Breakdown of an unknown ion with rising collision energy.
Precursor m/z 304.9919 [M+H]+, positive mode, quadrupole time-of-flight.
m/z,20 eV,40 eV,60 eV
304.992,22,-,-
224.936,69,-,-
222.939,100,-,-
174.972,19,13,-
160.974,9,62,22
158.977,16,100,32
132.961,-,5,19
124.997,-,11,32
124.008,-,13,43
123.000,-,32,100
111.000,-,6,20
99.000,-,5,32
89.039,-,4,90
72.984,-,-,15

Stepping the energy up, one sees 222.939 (C7H5Cl2O2S+) lose its lead to 123.000 (C7H4Cl+).
1. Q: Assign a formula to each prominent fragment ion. 222.939 C7H5Cl2O2S+, 158.977 C7H5Cl2+, 124.008 C7H5Cl+, 123.000 C7H4Cl+, 111.000 C6H4Cl+, 89.039 C7H5+
2. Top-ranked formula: C11H10Cl2N2O2S
3. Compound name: 1-(2,4-dichloro-5-methylbenzenesulfonyl)-3-methyl-1H-pyrazole
4. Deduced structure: Cc1ccn(S(=O)(=O)c2cc(C)c(Cl)cc2Cl)n1
